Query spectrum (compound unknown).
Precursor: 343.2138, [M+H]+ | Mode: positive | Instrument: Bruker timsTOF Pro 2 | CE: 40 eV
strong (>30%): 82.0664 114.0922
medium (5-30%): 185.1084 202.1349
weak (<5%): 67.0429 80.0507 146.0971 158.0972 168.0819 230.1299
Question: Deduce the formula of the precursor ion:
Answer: C19H27N4O2+
Question: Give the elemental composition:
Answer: C19H26N4O2
Question: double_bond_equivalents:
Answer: 9
Question: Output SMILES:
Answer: CCc1c(NC(=O)C2CC(OC)CN2C)cnn1-c1ccccc1C
Question: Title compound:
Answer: (2S,4S)-N-[5-ethyl-1-(2-methylphenyl)-1H-pyrazol-4-yl]-4-methoxy-1-methylpyrrolidine-2-carboxamide
